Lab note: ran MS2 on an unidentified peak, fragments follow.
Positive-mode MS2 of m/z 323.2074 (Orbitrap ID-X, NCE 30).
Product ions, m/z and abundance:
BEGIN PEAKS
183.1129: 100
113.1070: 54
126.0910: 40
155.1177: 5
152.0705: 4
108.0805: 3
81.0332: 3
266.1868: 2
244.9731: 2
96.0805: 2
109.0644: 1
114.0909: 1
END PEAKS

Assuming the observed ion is [M+H]+, M is 323.2074 - 1.0073 = 322.2001 Da.
10 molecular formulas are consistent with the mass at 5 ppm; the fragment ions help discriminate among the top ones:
C16H26N4O3 -1.1 ppm, 99%
C10H27N8O2P +2.1 ppm, 97%
C9H26N10OS -3.3 ppm, 99%
Coverage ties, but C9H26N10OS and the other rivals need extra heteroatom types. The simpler C16H26N4O3 is right (-1.1 ppm; RDBE 6).
Peak-by-peak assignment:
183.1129 C9H15N2O2+, loss of C7H12N2O
155.1177 C8H15N2O+, loss of C8H12N2O2
152.0705 C8H10NO2+, loss of C8H17N3O
126.0910 C7H12NO+, loss of C9H15N3O2
113.1070 C6H13N2+, loss of C10H14N2O3
108.0805 C7H10N+, loss of C9H17N3O3
Annotation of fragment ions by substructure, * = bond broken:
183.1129 *CNC1C(=O)NCC12CCOCC2
155.1177 *Cc1nc(CCC(C)C)no1
152.0705 *C1C(=O)NCC12CCOCC2
Best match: CC(C)CCc1noc(CNC2C(=O)NCC23CCOCC3)n1 [C16H26N4O3]
